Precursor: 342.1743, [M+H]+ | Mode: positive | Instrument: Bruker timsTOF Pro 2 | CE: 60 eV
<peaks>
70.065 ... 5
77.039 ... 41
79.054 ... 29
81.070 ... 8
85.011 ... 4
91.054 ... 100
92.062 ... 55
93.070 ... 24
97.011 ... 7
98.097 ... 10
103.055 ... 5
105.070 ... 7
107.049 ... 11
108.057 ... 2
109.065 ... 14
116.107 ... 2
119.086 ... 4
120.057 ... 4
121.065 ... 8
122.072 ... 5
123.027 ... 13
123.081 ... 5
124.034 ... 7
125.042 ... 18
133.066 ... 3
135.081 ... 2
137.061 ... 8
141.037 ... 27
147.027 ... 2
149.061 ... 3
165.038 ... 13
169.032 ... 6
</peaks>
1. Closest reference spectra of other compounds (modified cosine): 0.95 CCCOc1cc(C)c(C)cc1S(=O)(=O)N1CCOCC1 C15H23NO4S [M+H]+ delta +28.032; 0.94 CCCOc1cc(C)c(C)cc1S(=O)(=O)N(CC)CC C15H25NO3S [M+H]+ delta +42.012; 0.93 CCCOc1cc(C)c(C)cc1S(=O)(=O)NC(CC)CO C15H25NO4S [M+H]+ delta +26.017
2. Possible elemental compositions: C17H27NO4S (+2.8 ppm), C15H29F2NOS2 (+3.4 ppm), C9H24ClN9O3 (-6.0 ppm); 39 CHNOPSFCl formulas within 10 ppm
3. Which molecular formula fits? C17H27NO4S
4. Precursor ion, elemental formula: C17H28NO4S+
5. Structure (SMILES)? CCCOc1cc(C)c(C)cc1S(=O)(=O)N1CC(C)OC(C)C1
